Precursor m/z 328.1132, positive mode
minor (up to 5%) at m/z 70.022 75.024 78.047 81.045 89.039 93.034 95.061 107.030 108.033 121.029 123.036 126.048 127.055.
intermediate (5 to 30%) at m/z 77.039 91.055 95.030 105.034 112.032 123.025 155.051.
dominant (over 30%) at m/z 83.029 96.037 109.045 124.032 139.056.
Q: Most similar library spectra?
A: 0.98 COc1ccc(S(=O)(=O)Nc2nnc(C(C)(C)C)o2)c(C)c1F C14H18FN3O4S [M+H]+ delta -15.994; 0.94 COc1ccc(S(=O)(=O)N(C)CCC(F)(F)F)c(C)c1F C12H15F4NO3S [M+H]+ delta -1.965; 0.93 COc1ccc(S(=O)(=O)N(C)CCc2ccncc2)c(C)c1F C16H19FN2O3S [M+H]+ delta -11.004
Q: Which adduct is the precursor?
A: [M+H]+
Q: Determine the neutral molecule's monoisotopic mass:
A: 327.1053
Q: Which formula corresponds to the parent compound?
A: C14H18FN3O3S
Q: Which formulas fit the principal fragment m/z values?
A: 139.056 C8H8FO+; 123.025 C7H4FO+; 109.045 C7H6F+; 105.034 C7H5O+; 96.037 C6H5F+; 95.030 C6H4F+; 91.055 C7H7+; 77.039 C6H5+
Q: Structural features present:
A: methoxy, sulfonamide, benzene ring, pyrazole, aryl fluoride
Q: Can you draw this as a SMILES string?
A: COc1ccc(S(=O)(=O)N(C)CCn2cccn2)c(C)c1F
Q: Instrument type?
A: Bruker timsTOF Pro 2
Q: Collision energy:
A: 60 eV
Q: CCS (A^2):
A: 168.7
